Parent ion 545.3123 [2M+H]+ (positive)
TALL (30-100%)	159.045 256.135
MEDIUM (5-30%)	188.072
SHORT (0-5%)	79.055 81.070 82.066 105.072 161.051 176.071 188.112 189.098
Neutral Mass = 272.1525
Formula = C16H20N2O2
Name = 4-methyl-1-(5-methyl-1-benzofuran-2-carbonyl)piperidin-4-amine
Smiles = Cc1ccc2oc(C(=O)N3CCC(C)(N)CC3)cc2c1
Instrument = Bruker timsTOF Pro 2
Collision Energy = 60 eV
Ccs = 291.1
